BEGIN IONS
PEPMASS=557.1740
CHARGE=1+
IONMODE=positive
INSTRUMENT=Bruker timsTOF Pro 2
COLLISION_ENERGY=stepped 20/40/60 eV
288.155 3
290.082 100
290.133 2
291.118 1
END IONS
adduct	[2M+Na]+
neutral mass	267.0929
formula	C13H17NO3S
precursor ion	C26H34N2NaO6S2+
fragments	290.082 C13H17NNaO3S+
